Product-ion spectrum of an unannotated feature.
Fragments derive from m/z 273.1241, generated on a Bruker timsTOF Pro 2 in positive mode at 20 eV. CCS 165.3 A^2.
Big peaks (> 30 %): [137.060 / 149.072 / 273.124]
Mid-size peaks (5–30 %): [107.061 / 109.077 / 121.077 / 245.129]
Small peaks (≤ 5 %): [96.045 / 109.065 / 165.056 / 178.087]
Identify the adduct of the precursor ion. [M+H]+. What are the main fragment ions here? 245.129 C14H17N2O2+, 149.072 C8H9N2O+, 137.060 C8H9O2+, 121.077 C7H9N2+, 109.077 C6H9N2+. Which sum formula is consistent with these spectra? C15H16N2O3. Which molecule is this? 2-(3-methoxyphenoxy)-N-methyl-N-(pyridin-3-yl)acetamide. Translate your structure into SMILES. COc1cccc(OCC(=O)N(C)c2cccnc2)c1.
